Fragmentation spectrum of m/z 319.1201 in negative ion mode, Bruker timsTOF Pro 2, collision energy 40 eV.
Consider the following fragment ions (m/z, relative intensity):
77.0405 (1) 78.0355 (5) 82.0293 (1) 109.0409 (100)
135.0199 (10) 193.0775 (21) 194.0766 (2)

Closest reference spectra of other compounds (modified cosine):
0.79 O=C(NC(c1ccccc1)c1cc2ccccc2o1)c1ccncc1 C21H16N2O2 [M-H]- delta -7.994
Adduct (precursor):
[M-H]-
What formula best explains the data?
C18H16N4O2
Formula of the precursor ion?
C18H15N4O2-
Assign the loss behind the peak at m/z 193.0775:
C5H6N2O2
2D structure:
O=C(Nc1ncccc1O)c1ccccc1NCc1cccnc1
